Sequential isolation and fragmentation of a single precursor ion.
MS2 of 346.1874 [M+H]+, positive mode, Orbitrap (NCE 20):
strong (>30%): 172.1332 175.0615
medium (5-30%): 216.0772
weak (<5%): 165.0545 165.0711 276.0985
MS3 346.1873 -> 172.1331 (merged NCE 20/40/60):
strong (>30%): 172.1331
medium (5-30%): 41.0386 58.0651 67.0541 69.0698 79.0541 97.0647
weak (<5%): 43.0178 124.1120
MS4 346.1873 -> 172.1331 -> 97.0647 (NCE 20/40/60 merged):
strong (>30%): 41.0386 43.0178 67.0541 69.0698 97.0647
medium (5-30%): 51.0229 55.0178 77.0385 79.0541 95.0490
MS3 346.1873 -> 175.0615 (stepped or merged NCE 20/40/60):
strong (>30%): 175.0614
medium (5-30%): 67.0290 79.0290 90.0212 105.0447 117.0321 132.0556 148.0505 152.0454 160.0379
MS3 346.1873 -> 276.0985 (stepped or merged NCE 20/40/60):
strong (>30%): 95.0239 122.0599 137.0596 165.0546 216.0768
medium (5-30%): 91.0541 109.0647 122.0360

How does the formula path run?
C17H24N5O3+ -(C8H6N4O)-> C9H18NO2+ -(C3H9NO)-> C6H9O+
C17H24N5O3+ -(C9H17NO2)-> C8H7N4O+
What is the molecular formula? C17H23N5O3
Any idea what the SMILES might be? Cc1cc2nccc(NC(=O)N3CC(C)OC4(CCOCC4)C3)n2n1
